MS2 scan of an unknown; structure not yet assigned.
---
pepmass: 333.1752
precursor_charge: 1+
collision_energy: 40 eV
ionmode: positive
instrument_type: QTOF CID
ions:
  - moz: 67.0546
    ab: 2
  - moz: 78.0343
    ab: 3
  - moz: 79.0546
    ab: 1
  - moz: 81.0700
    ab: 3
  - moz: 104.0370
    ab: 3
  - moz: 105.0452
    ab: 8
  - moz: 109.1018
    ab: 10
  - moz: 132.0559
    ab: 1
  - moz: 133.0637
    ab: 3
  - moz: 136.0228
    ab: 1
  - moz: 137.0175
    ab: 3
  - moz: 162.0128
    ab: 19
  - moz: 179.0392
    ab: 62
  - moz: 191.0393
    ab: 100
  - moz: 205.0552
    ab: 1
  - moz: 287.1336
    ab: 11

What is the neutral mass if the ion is [M+H]+? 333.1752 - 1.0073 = 332.1679 Da.
Formula: C17H24N4OS, +2.5 ppm, RDBE 8 (one of 36 candidates at 10 ppm).
Working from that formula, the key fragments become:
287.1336 C15H19N4S+, loss of ethanol (C2H6O)
191.0393 C8H7N4S+, loss of C9H18O
179.0392 C7H7N4S+, loss of C10H18O
162.0128 C7H4N3S+, loss of C10H21NO
109.1018 C8H13+, loss of C9H12N4OS
81.0700 C6H9+, loss of C11H16N4OS
78.0343 C5H4N+, loss of C12H21N3OS
Fragmentation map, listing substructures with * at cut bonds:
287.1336 *C(CCNc1nnc(-c2ccccn2)s1)C1CCCC1
191.0393 *CNc1nnc(-c2ccccn2)s1
179.0392 *Nc1nnc(-c2ccccn2)s1
162.0128 *c1nnc(-c2ccccn2)s1
Candidate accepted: c1cccnc1-c1nnc(NCCC(OCC)C2CCCC2)s1, C17H24N4OS.
